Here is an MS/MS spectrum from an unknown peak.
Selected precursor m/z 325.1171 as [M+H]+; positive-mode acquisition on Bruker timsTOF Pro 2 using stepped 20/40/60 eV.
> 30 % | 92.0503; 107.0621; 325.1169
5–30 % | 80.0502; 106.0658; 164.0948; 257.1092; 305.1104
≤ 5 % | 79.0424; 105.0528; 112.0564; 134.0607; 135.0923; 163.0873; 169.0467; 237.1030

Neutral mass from [M+H]+: 325.1171 - 1.0073 = 324.1098 Da.
Of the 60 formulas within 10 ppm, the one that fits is C16H15F3N2O2 (+3.9 ppm, RDBE 9).
Proposed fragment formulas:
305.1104 C16H15F2N2O2+, loss of hydrogen fluoride (FH)
164.0948 C9H12N2O+, loss of C7H4F3O
Substructure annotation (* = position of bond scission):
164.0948 *C(C)C(=O)NCc1cccnc1
Confirmed: CC(Oc1ccccc1C(F)(F)F)C(=O)NCc1cccnc1 (C16H15F3N2O2).
The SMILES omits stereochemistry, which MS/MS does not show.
